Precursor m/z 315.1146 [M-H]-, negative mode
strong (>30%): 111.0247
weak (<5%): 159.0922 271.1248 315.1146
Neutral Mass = 316.1223
Candidate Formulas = C17H17FN2O3 (-1.4 ppm), C13H26Cl2O4 (+3.4 ppm), C12H26ClO5P (+3.9 ppm); 29 CHNOPSFCl formulas within 5 ppm
Formula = C17H17FN2O3
Precursor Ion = C17H16FN2O3-
Smiles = O=C(O)c1ccc(N2CCC(Oc3ccc(F)cc3)CC2)nc1
Name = 6-[4-(4-fluorophenoxy)piperidin-1-yl]pyridine-3-carboxylic acid
Instrument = Orbitrap ID-X
Collision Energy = NCE 30%
